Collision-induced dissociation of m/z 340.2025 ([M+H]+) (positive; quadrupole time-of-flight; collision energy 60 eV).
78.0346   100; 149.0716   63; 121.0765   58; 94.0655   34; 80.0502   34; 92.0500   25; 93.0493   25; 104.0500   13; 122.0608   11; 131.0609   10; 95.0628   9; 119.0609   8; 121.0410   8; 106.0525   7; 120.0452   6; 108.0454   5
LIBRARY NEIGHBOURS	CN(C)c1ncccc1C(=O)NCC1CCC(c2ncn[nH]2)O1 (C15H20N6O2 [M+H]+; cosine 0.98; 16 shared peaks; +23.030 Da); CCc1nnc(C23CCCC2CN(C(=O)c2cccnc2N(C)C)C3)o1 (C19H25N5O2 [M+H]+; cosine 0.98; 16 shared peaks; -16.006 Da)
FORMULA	C20H25N3O2
PRECURSOR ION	C20H26N3O2+
FRAGMENTS	149.0716 C8H9N2O+, 122.0608 C7H8NO+, 121.0765 C7H9N2+, 104.0500 C7H6N+, 94.0655 C6H8N+, 92.0500 C6H6N+, 80.0502 C5H6N+, 78.0346 C5H4N+
RDBE	10
SMILES	CN(C)c1ncccc1C(=O)N1CCC(OCc2ccccc2)CC1
